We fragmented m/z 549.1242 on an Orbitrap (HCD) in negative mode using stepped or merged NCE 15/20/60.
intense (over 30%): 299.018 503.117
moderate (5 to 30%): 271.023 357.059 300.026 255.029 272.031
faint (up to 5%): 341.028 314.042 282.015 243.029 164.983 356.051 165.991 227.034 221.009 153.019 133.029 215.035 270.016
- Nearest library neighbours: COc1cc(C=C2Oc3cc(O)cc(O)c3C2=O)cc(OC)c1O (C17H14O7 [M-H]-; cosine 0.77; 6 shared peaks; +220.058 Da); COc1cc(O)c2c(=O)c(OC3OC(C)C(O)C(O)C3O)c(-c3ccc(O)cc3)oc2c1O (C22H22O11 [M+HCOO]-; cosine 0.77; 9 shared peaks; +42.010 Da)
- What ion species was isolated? [M+HCOO]-
- State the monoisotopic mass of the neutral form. 504.1268
- Which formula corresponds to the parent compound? C24H24O12
- Into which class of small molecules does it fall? Flavonoids / Flavonoid glycosides
- Structural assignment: c1(O)ccc(-c2oc3c(OC(C)=O)c(OC)cc(O)c3c(=O)c2OC2OC(C)C(O)C(O)C2O)cc1
